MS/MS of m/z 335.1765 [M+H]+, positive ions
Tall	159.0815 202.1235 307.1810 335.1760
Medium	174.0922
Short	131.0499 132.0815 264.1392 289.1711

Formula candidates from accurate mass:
C21H22N2O2 (+3.3 ppm), C10H22N8O5 (-6.3 ppm), C12H25F3N2O5 (-7.0 ppm), C14H19FN8O (+7.9 ppm); 38 CHNOPSFCl formulas within 10 ppm
What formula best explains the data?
C21H22N2O2
What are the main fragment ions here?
307.1810 C20H23N2O+; 202.1235 C13H16NO+; 174.0922 C11H12NO+; 159.0815 C11H11O+
Inferred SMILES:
O=C1NCCN(C(=O)c2ccc(C3CCC3)cc2)C1c1ccccc1
Instrument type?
Bruker timsTOF Pro 2
Collision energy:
20 eV
